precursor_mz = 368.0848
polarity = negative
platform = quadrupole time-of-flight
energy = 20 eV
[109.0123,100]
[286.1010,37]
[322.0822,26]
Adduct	[M+HCOO]-
Formula	C15H18ClN3OS
Smiles	Cc1cn2c(n1)CCC(NC(=O)CCc1ccc(Cl)s1)C2
Name	3-(5-chlorothiophen-2-yl)-N-{2-methyl-5H,6H,7H,8H-imidazo[1,2-a]pyridin-6-yl}propanamide
